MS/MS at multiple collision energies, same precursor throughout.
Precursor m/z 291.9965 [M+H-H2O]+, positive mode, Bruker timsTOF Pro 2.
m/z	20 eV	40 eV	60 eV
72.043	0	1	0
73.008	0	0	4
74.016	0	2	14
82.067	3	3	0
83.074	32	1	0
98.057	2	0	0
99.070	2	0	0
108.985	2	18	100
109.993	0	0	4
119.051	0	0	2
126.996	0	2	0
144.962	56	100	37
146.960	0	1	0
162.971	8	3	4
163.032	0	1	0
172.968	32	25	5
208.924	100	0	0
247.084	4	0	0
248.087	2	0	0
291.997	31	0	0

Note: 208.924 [C6H3Cl2O2S+] is the top peak at low CE, replaced by 108.985 [C6H2Cl+] once the energy is high.
Question: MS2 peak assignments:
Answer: 208.924 C6H3Cl2O2S+, 144.962 C6H3Cl2+, 108.985 C6H2Cl+, 83.074 C5H9N+, 74.016 C6H2+
Question: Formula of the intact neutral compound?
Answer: C11H13Cl2NO3S
Question: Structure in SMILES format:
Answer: CC1(O)CC(NS(=O)(=O)c2cc(Cl)cc(Cl)c2)C1
Question: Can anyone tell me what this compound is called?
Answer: 3,5-dichloro-N-[(1r,3s)-3-hydroxy-3-methylcyclobutyl]benzene-1-sulfonamide
